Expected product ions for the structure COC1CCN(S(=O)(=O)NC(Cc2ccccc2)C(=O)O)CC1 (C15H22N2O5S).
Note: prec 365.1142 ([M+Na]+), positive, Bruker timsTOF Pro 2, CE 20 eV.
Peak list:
> (365.1196,23)
> (250.0190,4)
> (250.0104,9)
> (222.0258,5)
> (222.0179,20)
> (142.0637,76)
> (138.0890,100)
> (116.1099,13)
